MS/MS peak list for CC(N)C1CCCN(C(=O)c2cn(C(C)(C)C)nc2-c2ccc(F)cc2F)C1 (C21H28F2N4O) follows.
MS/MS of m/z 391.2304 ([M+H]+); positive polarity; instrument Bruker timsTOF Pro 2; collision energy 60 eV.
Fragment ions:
151.0363 / 5, 152.0315 / 8, 180.0263 / 20, 207.0372 / 100 = C10H5F2N2O+
